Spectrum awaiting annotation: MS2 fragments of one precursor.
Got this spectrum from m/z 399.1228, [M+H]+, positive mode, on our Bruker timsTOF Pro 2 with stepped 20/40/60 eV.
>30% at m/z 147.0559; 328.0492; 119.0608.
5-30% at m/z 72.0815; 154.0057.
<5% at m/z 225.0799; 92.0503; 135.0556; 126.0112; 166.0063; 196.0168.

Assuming [M+H]+, what neutral mass results? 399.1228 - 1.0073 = 398.1155 Da.
Accurate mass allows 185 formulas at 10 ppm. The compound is C20H19ClN4O3 (+2.4 ppm, 13 rings plus double bonds).
Working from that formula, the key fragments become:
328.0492 C16H11ClN3O3+, loss of pyrrolidine (C4H9N)
154.0057 C7H5ClNO+, loss of C13H15N3O2
147.0559 C8H7N2O+, loss of C12H13ClN2O2
119.0608 C7H7N2+, loss of C13H13ClN2O3
72.0815 C4H10N+, loss of C16H10ClN3O3
Substructures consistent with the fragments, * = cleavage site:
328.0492 *C(=O)c1cc(Cl)ccc1NC(=O)Cn1c(=O)[nH]c2ccccc21
147.0559 *Cn1c(=O)[nH]c2ccccc21
72.0815 *N1CCCC1
Confirmed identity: N-[4-chloro-2-(pyrrolidine-1-carbonyl)phenyl]-2-(2-oxo-2,3-dihydro-1H-1,3-benzodiazol-1-yl)acetamide, C20H19ClN4O3, O=C(Cn1c(=O)[nH]c2ccccc21)Nc1ccc(Cl)cc1C(=O)N1CCCC1
